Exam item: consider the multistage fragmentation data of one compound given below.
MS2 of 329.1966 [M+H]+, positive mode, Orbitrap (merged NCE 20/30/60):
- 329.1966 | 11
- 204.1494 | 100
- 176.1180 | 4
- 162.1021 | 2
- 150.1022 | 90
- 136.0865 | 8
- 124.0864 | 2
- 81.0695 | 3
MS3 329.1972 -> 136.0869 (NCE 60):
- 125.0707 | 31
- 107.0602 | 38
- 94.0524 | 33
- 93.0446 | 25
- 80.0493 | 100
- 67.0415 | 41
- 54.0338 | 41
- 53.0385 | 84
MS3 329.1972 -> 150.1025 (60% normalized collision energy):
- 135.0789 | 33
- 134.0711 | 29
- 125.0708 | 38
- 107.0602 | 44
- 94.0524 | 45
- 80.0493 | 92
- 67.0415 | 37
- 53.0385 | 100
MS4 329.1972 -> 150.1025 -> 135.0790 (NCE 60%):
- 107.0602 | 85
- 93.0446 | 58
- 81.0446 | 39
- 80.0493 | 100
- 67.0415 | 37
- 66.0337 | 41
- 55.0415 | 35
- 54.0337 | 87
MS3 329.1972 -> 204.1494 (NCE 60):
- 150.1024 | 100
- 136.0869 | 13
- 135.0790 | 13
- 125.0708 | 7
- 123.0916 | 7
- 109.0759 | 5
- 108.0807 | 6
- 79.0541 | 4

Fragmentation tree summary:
C18H25N4O2+ -(C11H15NO2)-> C7H10N3+
C18H25N4O2+ -(C10H13NO2)-> C8H12N3+ -(CH3)-> C7H9N3+
C18H25N4O2+ -(C6H7NO2)-> C12H18N3+
Q: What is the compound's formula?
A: C18H24N4O2
Q: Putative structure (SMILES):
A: CCc1cnc(N2CCCC(COc3cccc(OC)n3)C2)nc1
Q: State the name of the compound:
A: 5-ethyl-2-(3-{[(6-methoxypyridin-2-yl)oxy]methyl}piperidin-1-yl)pyrimidine
